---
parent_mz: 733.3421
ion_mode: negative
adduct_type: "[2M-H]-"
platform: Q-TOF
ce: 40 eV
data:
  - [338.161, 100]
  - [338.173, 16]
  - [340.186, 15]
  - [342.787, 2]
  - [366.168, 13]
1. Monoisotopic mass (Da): 367.1757
2. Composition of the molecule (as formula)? C18H21N7O2
3. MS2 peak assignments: 366.168 C18H20N7O2-; 338.173 C17H20N7O-
4. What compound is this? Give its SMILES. CCc1ccccc1-n1cc(C(=O)N2CCCC(c3nc(=O)[nH][nH]3)C2)nn1
